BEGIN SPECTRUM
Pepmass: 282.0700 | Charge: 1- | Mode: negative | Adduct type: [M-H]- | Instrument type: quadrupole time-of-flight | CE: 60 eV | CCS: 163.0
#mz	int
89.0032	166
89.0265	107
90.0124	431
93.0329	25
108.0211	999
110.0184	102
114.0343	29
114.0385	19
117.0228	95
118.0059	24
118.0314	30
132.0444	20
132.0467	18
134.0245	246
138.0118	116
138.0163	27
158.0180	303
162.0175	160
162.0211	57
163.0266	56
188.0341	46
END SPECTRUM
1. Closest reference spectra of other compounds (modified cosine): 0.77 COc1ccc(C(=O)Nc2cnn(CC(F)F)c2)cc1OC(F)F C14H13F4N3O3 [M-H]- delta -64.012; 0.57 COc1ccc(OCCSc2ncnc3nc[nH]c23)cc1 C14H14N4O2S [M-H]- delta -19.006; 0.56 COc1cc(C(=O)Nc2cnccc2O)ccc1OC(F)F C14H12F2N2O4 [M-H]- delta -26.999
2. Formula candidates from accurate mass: C12H11F2N3O3 (+1.5 ppm), C8H18N3O4PS (+6.1 ppm), C12H14ClF4N (+7.7 ppm), C13H18NO2PS (-8.2 ppm); 32 CHNOPSFCl formulas within 10 ppm
3. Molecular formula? C12H11F2N3O3
4. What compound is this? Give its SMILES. COc1cc(C(=O)Nc2cn[nH]c2)ccc1OC(F)F
